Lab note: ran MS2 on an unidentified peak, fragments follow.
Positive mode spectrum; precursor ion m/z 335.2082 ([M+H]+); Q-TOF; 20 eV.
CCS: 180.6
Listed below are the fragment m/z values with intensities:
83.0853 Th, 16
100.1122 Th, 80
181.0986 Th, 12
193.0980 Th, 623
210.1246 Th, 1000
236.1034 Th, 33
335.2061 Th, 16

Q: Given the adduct [M+H]+, what is the neutral mass? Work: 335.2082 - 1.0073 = 334.2009 Da.
Accurate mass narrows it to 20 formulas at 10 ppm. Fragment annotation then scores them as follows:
C10H26N10OS -0.8 ppm, 100%
C17H26N4O3 +1.3 ppm, 100%
C15H31N2O4P -3.7 ppm, 100%
Candidate C17H26N4O3 preferred (+1.3 ppm, RDBE 7); candidates such as C10H26N10OS achieve the same coverage only with more heteroatom kinds.
My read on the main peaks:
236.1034 C11H14N3O3+, loss of C6H13N
210.1246 C10H16N3O2+, loss of C7H11NO
193.0980 C10H13N2O2+, loss of C7H14N2O
100.1122 C6H14N+, loss of C11H13N3O3
Annotation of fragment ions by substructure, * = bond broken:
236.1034 *C(=O)NC1CCN(C(=O)c2cc(C)no2)CC1
210.1246 *NC1CCN(C(=O)c2cc(C)no2)CC1
193.0980 *C1CCN(C(=O)c2cc(C)no2)CC1
100.1122 *NC1CCCCC1
Taken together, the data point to Cc1cc(C(=O)N2CCC(NC(=O)NC3CCCCC3)CC2)on1 (C17H26N4O3).
